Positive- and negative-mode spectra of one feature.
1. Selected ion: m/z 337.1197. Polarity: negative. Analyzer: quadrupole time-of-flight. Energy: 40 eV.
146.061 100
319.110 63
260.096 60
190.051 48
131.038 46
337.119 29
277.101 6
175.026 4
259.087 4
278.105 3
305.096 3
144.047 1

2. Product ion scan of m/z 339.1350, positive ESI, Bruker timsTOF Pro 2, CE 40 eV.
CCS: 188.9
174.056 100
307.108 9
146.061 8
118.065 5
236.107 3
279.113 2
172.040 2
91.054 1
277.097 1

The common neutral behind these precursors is 338.1270 from 337.1197 as [M-H]-, 338.1277 from 339.1350 as [M+H]+.
{"formula": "C19H18N2O4", "fragments": "from the [M-H]- precursor, 319.110 C19H15N2O3-, 277.101 C17H13N2O2-, 190.051 C10H8NO3-, 146.061 C9H8NO-, 131.038 C8H5NO-", "smiles": "COC(=O)c1ccc(C)c(NC(=O)c2ccc3c(c2)CCC(=O)N3)c1", "name": "methyl 4-methyl-3-(2-oxo-1,2,3,4-tetrahydroquinoline-6-amido)benzoate"}
